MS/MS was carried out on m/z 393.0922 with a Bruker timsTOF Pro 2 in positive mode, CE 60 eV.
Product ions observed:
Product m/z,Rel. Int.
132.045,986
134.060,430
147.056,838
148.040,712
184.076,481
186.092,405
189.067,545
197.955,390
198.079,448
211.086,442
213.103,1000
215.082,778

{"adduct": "[M+H-NH3]+", "neutral_mass": "409.1096", "precursor_ion": "C21H17N2O4S+", "fragments": "213.103 C13H13N2O+, 211.086 C13H11N2O+, 184.076 C12H10NO+, 134.060 C8H8NO+, 132.045 C8H6NO+", "formula": "C21H19N3O4S", "rdbe": "14", "groups": "amide, lactam, sulfonamide, benzene ring", "smiles": "N(C(=O)C1CC(=O)N(c2cccc3ccccc23)C1)c1cccc(S(N)(=O)=O)c1"}
